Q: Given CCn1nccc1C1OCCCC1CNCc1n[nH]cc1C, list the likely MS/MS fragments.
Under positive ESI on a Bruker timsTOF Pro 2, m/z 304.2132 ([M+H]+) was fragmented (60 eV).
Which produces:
68.050 4 (C4H6N+)
80.050 3 (C5H6N+)
81.045 8 (C4H5N2+)
95.061 100 (C5H7N2+)
107.061 4 (C6H7N2+)
109.077 4 (C6H9N2+)
121.076 5 (C7H9N2+)
135.092 3 (C8H11N2+)
181.134 3 (C10H17N2O+)
CCS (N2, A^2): 173.7
